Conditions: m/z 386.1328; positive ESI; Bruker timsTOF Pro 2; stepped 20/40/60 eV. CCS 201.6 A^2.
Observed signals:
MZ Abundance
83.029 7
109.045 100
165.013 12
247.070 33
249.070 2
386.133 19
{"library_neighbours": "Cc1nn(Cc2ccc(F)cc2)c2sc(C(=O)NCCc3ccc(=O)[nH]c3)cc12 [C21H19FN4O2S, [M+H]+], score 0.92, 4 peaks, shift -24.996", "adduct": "[M+H]+", "neutral_mass": "385.1260", "candidate_formulas": "C15H21ClFN7S (+0.9 ppm), C11H24Cl2F3N5O2 (-1.0 ppm), C20H20FN3O2S (-1.3 ppm), C15H17F6N3O2 (+7.9 ppm), C16H26ClF2NO3S (-9.0 ppm); 118 CHNOPSFCl formulas within 10 ppm", "formula": "C20H20FN3O2S", "precursor_ion": "C20H21FN3O2S+", "diagnostic_ions": "109.045 = fluorobenzyl", "smiles": "Cc1nn(Cc2ccc(F)cc2)c2sc(C(=O)NC3CC34CC(O)C4)cc12"}
